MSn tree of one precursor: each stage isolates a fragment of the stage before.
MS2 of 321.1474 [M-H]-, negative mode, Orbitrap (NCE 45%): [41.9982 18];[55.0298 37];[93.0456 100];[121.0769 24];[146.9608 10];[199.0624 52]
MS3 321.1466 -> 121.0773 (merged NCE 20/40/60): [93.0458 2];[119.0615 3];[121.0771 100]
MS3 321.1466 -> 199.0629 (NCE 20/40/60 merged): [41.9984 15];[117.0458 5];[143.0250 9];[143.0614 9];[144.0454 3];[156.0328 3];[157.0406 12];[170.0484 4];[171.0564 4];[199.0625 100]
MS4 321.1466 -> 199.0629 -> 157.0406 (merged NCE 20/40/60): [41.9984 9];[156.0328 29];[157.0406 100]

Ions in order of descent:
C17H17N6O- -(C10H8N4O)-> C7H9N2-
C17H17N6O- -(C7H10N2)-> C10H7N4O- -(CH2N2)-> C9H5N2O-
1. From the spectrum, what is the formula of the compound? C17H18N6O
2. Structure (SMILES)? CC(C)c1ncncc1C(=O)Nc1cccc(-c2nncn2C)c1
